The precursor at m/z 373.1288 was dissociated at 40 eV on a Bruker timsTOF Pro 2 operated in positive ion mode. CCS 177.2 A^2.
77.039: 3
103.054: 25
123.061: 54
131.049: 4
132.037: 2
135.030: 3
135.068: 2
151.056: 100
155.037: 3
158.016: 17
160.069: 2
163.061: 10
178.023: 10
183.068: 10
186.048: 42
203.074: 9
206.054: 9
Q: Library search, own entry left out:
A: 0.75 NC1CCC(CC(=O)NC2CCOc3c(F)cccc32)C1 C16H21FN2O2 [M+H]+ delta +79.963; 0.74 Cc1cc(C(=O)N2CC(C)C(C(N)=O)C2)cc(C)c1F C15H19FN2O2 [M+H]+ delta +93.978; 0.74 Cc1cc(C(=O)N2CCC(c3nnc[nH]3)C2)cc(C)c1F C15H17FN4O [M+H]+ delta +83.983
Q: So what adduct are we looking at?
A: [M+H]+
Q: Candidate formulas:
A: C16H16F4N4O2 (+1.6 ppm), C11H14F6N8 (-8.2 ppm), C13H21ClN8OS (-8.7 ppm); 118 CHNOPSFCl formulas within 10 ppm
Q: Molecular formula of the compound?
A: C16H16F4N4O2
Q: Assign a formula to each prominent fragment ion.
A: 203.074 C7H9F2N4O+, 183.068 C7H8FN4O+, 178.023 C5H3F3N3O+, 163.061 C7H7N4O+, 158.016 C5H2F2N3O+, 151.056 C9H8FO+, 123.061 C8H8F+, 103.054 C8H7+
Q: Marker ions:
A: 77.039 = phenyl
Q: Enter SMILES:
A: CCn1ncc(NC(=O)NC2CCOc3c(F)cccc32)c1C(F)(F)F
